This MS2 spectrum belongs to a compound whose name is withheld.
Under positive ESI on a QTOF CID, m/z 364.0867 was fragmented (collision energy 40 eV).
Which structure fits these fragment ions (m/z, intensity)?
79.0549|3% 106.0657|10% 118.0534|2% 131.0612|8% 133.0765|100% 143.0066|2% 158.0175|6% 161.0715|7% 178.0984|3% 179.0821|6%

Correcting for [M+H]+, the parent compound comes out at 364.0867 - 1.0073 = 363.0794 Da.
Mass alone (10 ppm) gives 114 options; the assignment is C17H15ClFN3O3, error +2.3 ppm, RDBE 11.
The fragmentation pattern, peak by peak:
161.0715 C9H9N2O+, loss of C8H7ClFNO2
158.0175 C7H6ClFN+, loss of C10H10N2O3
133.0765 C8H9N2+, loss of C9H7ClFNO3
The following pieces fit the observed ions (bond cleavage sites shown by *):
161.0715 *C(=O)C1CCc2ncncc2C1
158.0175 *NC(*)c1ccc(Cl)c(F)c1
133.0765 *C1CCc2ncncc2C1
What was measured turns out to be c12ncncc1CC(C(=O)NC(C(=O)O)c1ccc(Cl)c(F)c1)CC2, i.e. C17H15ClFN3O3.
